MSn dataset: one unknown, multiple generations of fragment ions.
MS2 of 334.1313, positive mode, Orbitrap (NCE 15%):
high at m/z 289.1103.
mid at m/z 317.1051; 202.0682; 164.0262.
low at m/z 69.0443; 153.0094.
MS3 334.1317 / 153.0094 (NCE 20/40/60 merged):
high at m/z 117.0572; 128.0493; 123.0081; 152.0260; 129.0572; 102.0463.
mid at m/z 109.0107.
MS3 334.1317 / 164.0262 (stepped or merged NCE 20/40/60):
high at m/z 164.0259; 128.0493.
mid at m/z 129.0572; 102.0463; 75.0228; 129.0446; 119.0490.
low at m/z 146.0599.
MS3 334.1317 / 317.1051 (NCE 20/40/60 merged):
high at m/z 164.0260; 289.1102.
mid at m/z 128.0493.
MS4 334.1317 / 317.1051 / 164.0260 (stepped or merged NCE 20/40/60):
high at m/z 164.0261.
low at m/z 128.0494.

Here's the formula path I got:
C17H21ClN3O2+, minus C8H14N2O2 gives C9H7ClN+
C17H21ClN3O2+, minus H3N gives C17H18ClN2O2+, minus C8H11NO2 gives C9H7ClN+
{"adduct": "[M+H]+", "formula": "C17H20ClN3O2", "smiles": "NC(=O)C1(NC(=O)Cn2ccc3ccc(Cl)cc32)CCCCC1"}
